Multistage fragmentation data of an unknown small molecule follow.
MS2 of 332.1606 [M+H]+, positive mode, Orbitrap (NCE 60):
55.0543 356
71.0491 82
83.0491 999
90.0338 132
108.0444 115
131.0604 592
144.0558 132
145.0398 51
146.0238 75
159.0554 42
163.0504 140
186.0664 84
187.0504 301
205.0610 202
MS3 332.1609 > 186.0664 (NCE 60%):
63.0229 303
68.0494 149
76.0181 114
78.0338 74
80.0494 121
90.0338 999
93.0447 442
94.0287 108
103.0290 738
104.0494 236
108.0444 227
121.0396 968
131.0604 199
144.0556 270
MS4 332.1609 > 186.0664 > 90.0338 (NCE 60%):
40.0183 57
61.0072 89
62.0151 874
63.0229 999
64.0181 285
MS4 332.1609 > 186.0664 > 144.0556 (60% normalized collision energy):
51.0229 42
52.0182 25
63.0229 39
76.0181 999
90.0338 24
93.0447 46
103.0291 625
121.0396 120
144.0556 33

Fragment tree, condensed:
C17H22N3O4+ -(C7H14O3)-> C10H8N3O+ -(C4H4N2O)-> C6H4N+
C17H22N3O4+ -(C7H14O3)-> C10H8N3O+ -(C2H2O)-> C8H6N3+
Formula: C17H21N3O4
Smiles: CCOC1COCCC1NC(=O)c1cccn2c(=O)cc(C)nc12
